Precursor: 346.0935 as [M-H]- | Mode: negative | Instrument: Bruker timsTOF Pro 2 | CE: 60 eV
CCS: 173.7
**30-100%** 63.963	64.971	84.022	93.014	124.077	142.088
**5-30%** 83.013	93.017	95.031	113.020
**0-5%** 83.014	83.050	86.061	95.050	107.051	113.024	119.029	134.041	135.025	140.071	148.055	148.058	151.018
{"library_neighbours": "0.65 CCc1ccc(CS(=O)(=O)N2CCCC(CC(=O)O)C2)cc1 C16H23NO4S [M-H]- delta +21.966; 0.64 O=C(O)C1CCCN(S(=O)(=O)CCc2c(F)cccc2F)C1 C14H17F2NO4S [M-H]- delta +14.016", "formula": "C15H19F2NO4S", "rdbe": "6", "groups": "carboxylic acid; sulfonamide; benzene ring; piperidine; aryl fluoride", "smiles": "c1ccc(F)c(CCS(=O)(=O)N2CCCC(CC(=O)O)C2)c1F"}
